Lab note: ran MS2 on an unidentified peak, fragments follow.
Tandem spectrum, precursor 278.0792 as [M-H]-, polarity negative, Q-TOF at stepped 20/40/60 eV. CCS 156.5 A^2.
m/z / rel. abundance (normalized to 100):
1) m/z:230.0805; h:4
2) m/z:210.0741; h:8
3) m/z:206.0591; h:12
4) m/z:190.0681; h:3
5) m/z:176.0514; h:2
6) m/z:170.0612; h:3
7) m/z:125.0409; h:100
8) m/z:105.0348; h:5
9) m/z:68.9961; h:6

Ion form [M-H]-; neutral M computed as 278.0792 + 1.0073 = 279.0865.
There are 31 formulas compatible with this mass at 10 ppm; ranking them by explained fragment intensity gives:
C10H10FN7O2 -5.5 ppm, 96%
C12H13F4NO2 -6.3 ppm, 96%
C5H13F4N7S -8.8 ppm, 96%
C10H15F2N3O2S +4.2 ppm, 94%
Fragment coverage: C12H13F4NO2 equals C10H10FN7O2. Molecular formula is C12H13F4NO2 (-6.3 ppm, RDBE 5).
Product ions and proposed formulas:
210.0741 C11H10F2NO-, loss of CH2F2O
206.0591 C9H8F4N-, loss of C3H4O2
170.0612 C11H8NO-, loss of CH4F4O
125.0409 C7H6FO-, loss of C5H6F3NO
105.0348 C7H5O-, loss of C5H7F4NO
68.9961 CF3-, loss of C11H12FNO2
Suggested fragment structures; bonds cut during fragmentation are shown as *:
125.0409 *Oc1cc(C)ccc1F
105.0348 *Oc1cc(C)ccc1*
68.9961 *C(F)(F)F
Candidate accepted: Fc1ccc(C)cc1OC(C)C(=O)NCC(F)(F)F, C12H13F4NO2.
